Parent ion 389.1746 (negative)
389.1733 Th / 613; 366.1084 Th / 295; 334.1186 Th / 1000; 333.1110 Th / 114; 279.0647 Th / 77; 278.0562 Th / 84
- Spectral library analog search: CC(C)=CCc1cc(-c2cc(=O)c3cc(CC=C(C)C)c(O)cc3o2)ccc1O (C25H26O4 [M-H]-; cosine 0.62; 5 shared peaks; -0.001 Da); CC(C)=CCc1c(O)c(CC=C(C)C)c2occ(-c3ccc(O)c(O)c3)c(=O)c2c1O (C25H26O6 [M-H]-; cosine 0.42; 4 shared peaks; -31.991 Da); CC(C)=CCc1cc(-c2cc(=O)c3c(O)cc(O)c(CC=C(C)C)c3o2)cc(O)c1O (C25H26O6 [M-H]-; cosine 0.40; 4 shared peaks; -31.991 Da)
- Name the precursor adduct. [M-H]-
- Monoisotopic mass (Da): 390.1831
- Assigned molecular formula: C25H26O4
- Class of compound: Phenylpropanoids and polyketides > Isoflavonoids > Isoflav-2-enes
- Please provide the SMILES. CC(C)=CCc1cc(-c2coc3c(CC=C(C)C)c(O)ccc3c2=O)ccc1O
- Title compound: Erysubin f
- Genus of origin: Erythrina
- Instrument: Orbitrap ID-X
- CE: NCE 45%
